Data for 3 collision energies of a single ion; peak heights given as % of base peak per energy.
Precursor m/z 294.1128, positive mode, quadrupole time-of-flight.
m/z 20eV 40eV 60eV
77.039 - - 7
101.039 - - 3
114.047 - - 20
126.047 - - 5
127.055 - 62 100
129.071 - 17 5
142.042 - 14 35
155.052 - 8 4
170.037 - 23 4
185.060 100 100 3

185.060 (C12H9O2+) is most intense at low collision energy but is overtaken by 127.055 (C10H7+) at high collision energy.
{"adduct": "[M+H]+", "fragments": "185.060 C12H9O2+; 170.037 C11H6O2+; 142.042 C10H6O+; 129.071 C10H9+; 127.055 C10H7+; 114.047 C9H6+", "formula": "C18H15NO3", "smiles": "COc1cc2ccccc2cc1C(=O)OCc1ccccn1"}
